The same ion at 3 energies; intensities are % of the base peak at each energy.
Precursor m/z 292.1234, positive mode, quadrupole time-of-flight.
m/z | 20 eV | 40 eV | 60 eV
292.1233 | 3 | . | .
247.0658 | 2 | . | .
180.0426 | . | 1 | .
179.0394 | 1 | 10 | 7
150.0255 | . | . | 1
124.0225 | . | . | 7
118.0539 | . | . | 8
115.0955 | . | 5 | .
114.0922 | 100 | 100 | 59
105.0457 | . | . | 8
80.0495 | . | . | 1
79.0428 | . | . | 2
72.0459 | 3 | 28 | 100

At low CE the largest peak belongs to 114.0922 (C6H12NO+); by high CE, 72.0459 (C3H6NO+) is largest.
ADDUCT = [M+H]+
FRAGMENTS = 114.0922 C6H12NO+; 72.0459 C3H6NO+
FORMULA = C13H17N5OS
SMILES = CN(C)C(=O)CCCSc1n[nH]c(-c2cccnc2)n1
NAME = N,N-dimethyl-4-{[5-(pyridin-3-yl)-1H-1,2,4-triazol-3-yl]sulfanyl}butanamide
